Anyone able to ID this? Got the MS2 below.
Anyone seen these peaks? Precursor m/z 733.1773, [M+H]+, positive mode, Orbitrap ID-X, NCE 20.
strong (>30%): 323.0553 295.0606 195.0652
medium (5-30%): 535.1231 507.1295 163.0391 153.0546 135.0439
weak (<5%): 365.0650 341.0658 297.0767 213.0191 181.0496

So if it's [M+H]+, the molecule itself is 733.1773 - 1.0073 = 732.1700 Da.
Got 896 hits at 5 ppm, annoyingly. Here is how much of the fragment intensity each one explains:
C38H36O11S2 +0.2 ppm, 100%
C34H33FO17 -0.2 ppm, 100%
C37H32O16 +1.4 ppm, 100%
Tied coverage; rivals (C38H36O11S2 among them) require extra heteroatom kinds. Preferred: C37H32O16, +1.4 ppm, RDBE 22.
Which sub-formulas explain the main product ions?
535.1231 C28H23O11+, loss of C9H10O5
323.0553 C18H11O6+, loss of C19H22O10
295.0606 C17H11O5+, loss of C20H22O11
195.0652 C10H11O4+, loss of C27H22O12
163.0391 C9H7O3+, loss of C28H26O13; caffeoyl acylium
153.0546 C8H9O3+, loss of C29H24O13
135.0439 C8H7O2+, loss of C29H26O14
Cleaved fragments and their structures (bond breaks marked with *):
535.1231 *C(=O)C1c2c(C=CC(=O)OC(Cc3ccc(O)c(O)c3)C(=O)OC)ccc(O)c2OC1c1ccc(O)c(O)c1
323.0553 *C(=O)C=Cc1ccc(O)c2c1C(C(*)=O)C(c1ccc(O)c(O)c1)O2
195.0652 *C(Cc1ccc(O)c(O)c1)C(=O)OC
The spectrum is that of 9'-Methyl lithospermate B, C37H32O16, SMILES COC(=O)C(Cc1ccc(O)c(O)c1)OC(=O)C=Cc1ccc(O)c2c1C(C(=O)OC(Cc1ccc(O)c(O)c1)C(=O)O)C(c1ccc(O)c(O)c1)O2.
Q: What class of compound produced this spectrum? Phenylpropanoids and polyketides > 2-arylbenzofuran flavonoids
